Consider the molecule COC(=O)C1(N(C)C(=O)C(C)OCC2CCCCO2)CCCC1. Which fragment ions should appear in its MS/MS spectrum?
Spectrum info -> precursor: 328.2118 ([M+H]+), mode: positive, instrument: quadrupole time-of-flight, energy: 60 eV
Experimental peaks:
strong (>30%): 79.0545 [C6H7+] 81.0702 [C6H9+] 98.0971 [C6H12N+]
medium (5-30%): 67.0546 [C5H7+] 77.0386 [C6H5+] 99.0808 [C6H11O+]
weak (<5%): 96.0812 [C6H10N+] 156.0451
CCS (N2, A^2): 175.3
